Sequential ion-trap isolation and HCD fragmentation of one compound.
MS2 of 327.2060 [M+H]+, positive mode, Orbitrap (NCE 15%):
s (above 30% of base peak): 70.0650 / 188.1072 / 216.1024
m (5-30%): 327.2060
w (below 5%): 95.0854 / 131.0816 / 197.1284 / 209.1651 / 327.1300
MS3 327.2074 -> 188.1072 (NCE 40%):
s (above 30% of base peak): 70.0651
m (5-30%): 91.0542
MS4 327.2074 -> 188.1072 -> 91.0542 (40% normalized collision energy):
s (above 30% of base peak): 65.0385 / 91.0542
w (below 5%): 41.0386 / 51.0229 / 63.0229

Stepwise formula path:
C20H27N2O2+ -(C8H13NO)-> C12H14NO+ -(C5H7NO)-> C7H7+
Formula	C20H26N2O2
Smiles	O=C(NCC1(C2CC2)CC1)C1CCCN1C(=O)Cc1ccccc1
